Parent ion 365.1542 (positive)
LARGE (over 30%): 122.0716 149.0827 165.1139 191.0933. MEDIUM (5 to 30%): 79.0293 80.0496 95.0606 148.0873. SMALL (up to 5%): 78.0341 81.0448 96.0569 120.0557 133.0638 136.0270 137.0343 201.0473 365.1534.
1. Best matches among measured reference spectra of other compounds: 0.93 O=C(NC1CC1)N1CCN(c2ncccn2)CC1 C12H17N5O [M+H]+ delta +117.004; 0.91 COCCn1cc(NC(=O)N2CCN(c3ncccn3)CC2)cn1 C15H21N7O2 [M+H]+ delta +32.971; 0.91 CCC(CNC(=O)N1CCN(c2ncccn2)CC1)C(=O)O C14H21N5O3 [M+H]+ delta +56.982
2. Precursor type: [M+H]+
3. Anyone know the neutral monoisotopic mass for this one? 364.1459
4. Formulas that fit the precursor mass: C13H27F3N2O2S2 (+0.9 ppm), C16H29O5PS (-1.1 ppm), C16H18F2N6O2 (+2.7 ppm), C10H23F3N6O3S (-9.7 ppm); 88 CHNOPSFCl formulas within 10 ppm
5. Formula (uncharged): C16H18F2N6O2
6. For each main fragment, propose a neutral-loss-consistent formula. 191.0933 C9H11N4O+; 165.1139 C8H13N4+; 149.0827 C7H9N4+; 148.0873 C8H10N3+; 122.0716 C6H8N3+
7. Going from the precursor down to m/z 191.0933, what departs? C7H8F2N2O
8. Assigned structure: O=C(Nc1cccnc1OCC(F)F)N1CCN(c2ncccn2)CC1
9. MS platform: Bruker timsTOF Pro 2
10. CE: 20/40/60 eV combined
11. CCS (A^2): 169.3
